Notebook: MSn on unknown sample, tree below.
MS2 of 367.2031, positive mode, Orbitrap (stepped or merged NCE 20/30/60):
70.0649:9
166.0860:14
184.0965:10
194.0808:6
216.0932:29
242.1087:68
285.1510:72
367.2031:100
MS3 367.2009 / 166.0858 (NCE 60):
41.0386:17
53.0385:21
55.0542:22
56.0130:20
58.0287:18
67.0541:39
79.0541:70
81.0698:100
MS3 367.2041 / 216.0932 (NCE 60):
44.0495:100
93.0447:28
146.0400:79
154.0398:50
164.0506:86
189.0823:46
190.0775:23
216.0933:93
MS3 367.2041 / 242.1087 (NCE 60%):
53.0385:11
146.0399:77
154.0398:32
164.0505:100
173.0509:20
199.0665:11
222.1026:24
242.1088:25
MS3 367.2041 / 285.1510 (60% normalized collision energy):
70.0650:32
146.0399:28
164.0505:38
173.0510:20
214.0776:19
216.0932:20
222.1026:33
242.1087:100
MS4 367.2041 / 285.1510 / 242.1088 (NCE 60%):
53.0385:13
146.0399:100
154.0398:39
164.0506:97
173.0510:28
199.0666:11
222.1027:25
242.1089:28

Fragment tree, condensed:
C20H24FN6+, minus C8H13N3 gives C12H11FN3+
C20H24FN6+, minus C6H11N3 gives C14H13FN3+
C20H24FN6+, minus C4H6N2 gives C16H18FN4+, minus C2H5N gives C14H13FN3+
1. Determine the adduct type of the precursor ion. [M+H]+
2. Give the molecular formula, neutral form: C20H23FN6
3. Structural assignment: Cc1cnn(CCN2CCN(c3ncnc(-c4ccccc4)c3F)CC2)c1
